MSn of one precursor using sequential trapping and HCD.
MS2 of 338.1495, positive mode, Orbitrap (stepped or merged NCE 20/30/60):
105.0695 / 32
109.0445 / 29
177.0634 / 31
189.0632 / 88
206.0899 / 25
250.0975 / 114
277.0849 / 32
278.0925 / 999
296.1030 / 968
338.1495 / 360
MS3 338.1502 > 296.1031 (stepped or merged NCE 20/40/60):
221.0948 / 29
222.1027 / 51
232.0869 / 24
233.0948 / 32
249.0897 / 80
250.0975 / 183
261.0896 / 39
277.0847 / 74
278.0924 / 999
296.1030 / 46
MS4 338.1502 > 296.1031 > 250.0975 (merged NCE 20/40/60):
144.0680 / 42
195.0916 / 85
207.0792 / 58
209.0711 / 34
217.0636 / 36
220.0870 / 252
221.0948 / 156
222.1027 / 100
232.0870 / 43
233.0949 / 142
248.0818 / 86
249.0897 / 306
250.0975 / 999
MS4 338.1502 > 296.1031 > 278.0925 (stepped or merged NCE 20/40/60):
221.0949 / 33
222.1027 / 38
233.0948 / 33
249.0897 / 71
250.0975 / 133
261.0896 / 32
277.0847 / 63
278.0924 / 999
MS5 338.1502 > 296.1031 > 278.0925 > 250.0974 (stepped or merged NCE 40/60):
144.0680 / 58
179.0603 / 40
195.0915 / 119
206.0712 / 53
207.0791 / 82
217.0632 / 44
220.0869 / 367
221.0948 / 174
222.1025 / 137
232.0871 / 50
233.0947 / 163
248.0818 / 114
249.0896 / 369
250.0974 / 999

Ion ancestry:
C19H20N3O3+ -(C3H6)-> C16H14N3O3+ -(CH2O2)-> C15H12N3O+
C19H20N3O3+ -(C3H6)-> C16H14N3O3+ -(H2O)-> C16H12N3O2+ -(CO)-> C15H12N3O+
1. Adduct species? [M+H]+
2. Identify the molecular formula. C19H19N3O3
3. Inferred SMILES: C(=O)(OC(C)C)c1cnc2nc(C)ccc2c1Nc1ccc(O)cc1
4. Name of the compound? PROPAN-2-YL 4-[(4-HYDROXYPHENYL)AMINO]-7-METHYL-1,8-NAPHTHYRIDINE-3-CARBOXYLATE
